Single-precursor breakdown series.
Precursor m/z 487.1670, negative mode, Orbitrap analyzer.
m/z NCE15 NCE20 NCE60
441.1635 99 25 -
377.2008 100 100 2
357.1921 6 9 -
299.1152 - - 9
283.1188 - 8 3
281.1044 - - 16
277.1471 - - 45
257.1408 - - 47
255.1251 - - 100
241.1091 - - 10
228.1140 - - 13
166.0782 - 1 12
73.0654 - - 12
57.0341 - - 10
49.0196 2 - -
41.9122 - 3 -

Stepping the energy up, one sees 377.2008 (C19H26FN4O3-) lose its lead to 255.1251 (C14H15N4O-).
Selected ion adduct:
[M+HCOO]-
Which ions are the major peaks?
441.1635 C19H26FN4O5S-; 377.2008 C19H26FN4O3-; 277.1471 C14H18FN4O-; 257.1408 C14H17N4O-; 255.1251 C14H15N4O-; 228.1140 C13H14N3O-; 166.0782 C8H9FN3-; 73.0654 C4H9O-
Formula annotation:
C19H27FN4O5S
Please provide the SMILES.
CN1c2cc(NC(=O)C3CCCN(C(=O)OC(C)(C)C)C3)c(F)cc2N(C)S1(=O)=O
